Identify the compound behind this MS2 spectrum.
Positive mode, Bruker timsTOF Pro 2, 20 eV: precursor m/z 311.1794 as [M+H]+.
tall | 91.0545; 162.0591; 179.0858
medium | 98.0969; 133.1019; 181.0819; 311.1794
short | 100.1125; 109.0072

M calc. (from [M+H]+): 311.1794 - 1.0073 = 310.1721 Da
Mass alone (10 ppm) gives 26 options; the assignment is C16H26N2O2S, error +2.0 ppm, RDBE 5.
Fragment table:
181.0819 C9H13N2S+, loss of C7H14O2
162.0591 C6H12NO2S+, loss of C10H15N
133.1019 C10H13+, loss of C6H14N2O2S
98.0969 C6H12N+, loss of C10H15NO2S
91.0545 C7H7+, loss of C9H20N2O2S; benzyl/tropylium
The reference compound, CC1CCCN(S(=O)(=O)NC(C)CCc2ccccc2)C1, has the formula C16H26N2O2S.
